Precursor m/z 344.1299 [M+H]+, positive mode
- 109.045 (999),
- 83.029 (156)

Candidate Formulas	C19H18FNO4 (+1.9 ppm), C9H20Cl2FN9 (+6.8 ppm), C10H22ClN5O6 (-9.4 ppm); 66 CHNOPSFCl formulas within 10 ppm
Formula	C19H18FNO4
Precursor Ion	C19H19FNO4+
Fragments	109.045 C7H6F+
Smiles	O=C(O)C1CCN(C(=O)c2ccccc2OCc2ccc(F)cc2)C1
Instrument	Bruker timsTOF Pro 2
Collision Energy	60 eV
Ccs	176.5
